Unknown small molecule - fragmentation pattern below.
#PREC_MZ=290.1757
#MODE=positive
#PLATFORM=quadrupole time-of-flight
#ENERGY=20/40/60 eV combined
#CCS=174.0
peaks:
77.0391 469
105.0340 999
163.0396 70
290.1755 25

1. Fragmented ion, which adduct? [M+H]+
2. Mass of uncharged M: 289.1678
3. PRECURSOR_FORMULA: C17H24NO3+
4. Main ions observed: 163.0396 C9H7O3+; 105.0340 C7H5O+; 77.0391 C6H5+
5. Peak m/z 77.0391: C6H5+
6. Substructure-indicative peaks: 105.0340 = benzoyl; 77.0391 = phenyl
7. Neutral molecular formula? C17H23NO3
8. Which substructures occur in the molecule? ester, amide, benzene ring
9. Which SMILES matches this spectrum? CC1CCCC(NC(=O)COC(=O)c2ccccc2)C1C
